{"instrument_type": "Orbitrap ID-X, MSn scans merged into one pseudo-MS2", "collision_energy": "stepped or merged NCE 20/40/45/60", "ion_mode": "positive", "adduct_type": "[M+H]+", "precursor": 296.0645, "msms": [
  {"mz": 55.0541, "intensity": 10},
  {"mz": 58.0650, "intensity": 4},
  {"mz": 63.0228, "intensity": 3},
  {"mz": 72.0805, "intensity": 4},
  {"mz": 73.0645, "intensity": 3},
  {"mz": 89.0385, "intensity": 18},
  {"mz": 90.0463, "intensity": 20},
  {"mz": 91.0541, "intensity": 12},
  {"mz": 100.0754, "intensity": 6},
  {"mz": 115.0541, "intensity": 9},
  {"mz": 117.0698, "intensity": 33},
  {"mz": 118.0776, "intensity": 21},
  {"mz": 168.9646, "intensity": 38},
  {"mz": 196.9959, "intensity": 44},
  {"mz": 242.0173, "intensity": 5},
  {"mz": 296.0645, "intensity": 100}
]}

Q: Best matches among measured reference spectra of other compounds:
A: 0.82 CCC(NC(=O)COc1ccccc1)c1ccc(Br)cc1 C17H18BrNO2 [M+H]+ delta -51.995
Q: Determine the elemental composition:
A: C14H18BrNO
Q: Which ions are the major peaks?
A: 196.9959 C9H10Br+, 118.0776 C9H10+, 117.0698 C9H9+, 115.0541 C9H7+, 100.0754 C5H10NO+, 91.0541 C7H7+, 90.0463 C7H6+, 55.0541 C4H7+
Q: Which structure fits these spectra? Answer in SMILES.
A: CC1(C)COC(C(C)(C)c2ccc(Br)cc2)=N1
